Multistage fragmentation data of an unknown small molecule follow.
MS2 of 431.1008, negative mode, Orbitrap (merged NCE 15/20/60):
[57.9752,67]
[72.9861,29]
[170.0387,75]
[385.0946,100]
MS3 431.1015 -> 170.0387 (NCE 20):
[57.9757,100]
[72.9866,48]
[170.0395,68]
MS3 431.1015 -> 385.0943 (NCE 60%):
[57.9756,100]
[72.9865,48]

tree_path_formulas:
C17H18F3N4O4S- -(CH2O2)-> C16H16F3N4O2S-
ADDUCT	[M+HCOO]-
FORMULA	C16H17F3N4O2S
SMILES	CC(NC(=O)Nc1nnc(C2CCCO2)s1)c1cccc(C(F)(F)F)c1
